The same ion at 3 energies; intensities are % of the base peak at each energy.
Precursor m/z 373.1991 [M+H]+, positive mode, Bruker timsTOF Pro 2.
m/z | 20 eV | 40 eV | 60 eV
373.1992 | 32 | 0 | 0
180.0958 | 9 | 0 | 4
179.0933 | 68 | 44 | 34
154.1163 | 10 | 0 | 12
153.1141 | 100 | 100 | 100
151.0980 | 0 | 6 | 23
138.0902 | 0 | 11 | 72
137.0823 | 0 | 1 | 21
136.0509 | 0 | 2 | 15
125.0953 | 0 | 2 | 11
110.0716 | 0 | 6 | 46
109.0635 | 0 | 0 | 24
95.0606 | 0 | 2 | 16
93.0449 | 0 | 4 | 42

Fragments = 179.0933 C8H11N4O+, 153.1141 C7H13N4+, 151.0980 C7H11N4+, 138.0902 C8H12NO+, 137.0823 C6H9N4+, 136.0509 C6H6N3O+, 110.0716 C5H8N3+, 95.0606 C5H7N2+
Formula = C18H24N6O3
Smiles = COc1ccc(C2OCCC2NC(=O)Nc2cc(C)nnc2N(C)C)cn1
